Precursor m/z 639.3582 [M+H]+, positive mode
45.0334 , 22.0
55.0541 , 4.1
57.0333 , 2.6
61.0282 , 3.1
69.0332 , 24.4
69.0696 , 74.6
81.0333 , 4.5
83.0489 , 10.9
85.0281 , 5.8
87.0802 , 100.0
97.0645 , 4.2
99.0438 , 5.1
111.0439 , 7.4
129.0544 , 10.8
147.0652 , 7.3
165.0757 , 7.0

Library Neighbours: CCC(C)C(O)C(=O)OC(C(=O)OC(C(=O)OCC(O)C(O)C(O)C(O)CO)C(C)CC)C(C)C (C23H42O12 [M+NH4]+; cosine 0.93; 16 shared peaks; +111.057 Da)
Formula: C30H54O14
Precursor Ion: C30H55O14+
Fragments: 147.0652 C6H11O4+; 129.0544 C6H9O3+; 111.0439 C6H7O2+; 87.0802 C5H11O+; 83.0489 C5H7O+; 69.0696 C5H9+; 69.0332 C4H5O+; 45.0334 C2H5O+
Class: Peptidomimetics / Depsipeptides
Groups: ester; alcohol
Smiles: CCC(C)C(O)C(=O)OC(C(=O)OC(C(=O)OC(C(=O)OCC(O)C(O)C(O)C(O)CO)C(C)CC)C(C)CC)C(C)CC
Instrument: Orbitrap ID-X
Collision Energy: NCE 60
